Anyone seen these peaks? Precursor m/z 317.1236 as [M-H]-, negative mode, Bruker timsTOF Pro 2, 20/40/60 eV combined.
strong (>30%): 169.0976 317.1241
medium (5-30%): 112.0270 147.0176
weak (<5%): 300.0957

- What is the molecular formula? C13H17F3N4O2
- Assign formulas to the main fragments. 169.0976 C8H13N2O2-; 147.0176 C5H2F3N2-; 112.0270 C4H4N2O2-
- How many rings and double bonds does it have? 6
- Canonical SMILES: CNC(=O)C(CC(C)C)NC(=O)c1cnc(C(F)(F)F)nc1
